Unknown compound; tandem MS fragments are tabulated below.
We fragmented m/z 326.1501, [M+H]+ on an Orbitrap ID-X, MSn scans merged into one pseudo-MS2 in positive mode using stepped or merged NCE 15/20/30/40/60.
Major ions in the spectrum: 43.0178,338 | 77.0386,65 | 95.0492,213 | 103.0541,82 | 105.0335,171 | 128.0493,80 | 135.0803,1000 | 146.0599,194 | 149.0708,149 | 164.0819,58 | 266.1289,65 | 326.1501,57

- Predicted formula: C18H19N3O3
- SMILES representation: c1cc(C)n(C)c(=O)c1-c1noc(C(C)(OC)c2ccccc2)n1
